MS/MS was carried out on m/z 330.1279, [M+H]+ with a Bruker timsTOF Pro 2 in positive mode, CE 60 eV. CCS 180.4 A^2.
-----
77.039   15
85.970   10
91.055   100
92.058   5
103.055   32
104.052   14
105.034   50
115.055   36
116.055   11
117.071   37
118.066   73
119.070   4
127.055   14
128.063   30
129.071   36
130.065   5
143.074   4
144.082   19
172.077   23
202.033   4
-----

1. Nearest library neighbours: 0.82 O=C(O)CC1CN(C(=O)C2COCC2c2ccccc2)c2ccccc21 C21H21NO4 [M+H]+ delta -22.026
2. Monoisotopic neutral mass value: 329.1198
3. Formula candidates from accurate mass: C17H19N3O2S (+2.5 ppm), C13H19N3O7 (-5.1 ppm), C14H17F2N3O4 (+5.8 ppm); 56 CHNOPSFCl formulas within 10 ppm
4. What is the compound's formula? C17H19N3O2S
5. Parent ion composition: C17H20N3O2S+
6. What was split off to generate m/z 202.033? C6H12N2O
7. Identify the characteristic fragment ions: 77.039 = phenyl
8. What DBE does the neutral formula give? 10
9. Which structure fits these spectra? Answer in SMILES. Cc1c(-c2ccccc2)[nH]c(SCC(=O)NCC2CC2)nc1=O
